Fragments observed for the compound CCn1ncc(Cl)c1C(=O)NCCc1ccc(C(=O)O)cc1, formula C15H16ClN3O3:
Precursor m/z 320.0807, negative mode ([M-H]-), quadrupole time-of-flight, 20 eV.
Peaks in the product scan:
100.991: 68, 102.010: 7, 129.022: 58, 146.061: 3, 190.050: 22, 248.059: 54, 249.067: 3, 320.081: 100
Ion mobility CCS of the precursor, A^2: 196.2
